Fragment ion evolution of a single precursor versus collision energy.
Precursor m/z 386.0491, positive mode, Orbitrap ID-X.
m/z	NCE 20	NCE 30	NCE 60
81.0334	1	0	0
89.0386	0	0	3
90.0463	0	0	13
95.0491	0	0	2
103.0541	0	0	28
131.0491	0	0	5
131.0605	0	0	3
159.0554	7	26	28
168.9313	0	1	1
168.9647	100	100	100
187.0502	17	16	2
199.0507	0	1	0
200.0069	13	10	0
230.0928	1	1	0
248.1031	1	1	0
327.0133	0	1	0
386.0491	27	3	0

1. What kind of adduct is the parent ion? [M+H]+
2. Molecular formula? C18H16BrN3O2
3. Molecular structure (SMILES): c12ccccc1c(CC(=O)N(C)Cc1ccccc1Br)n[nH]c2=O
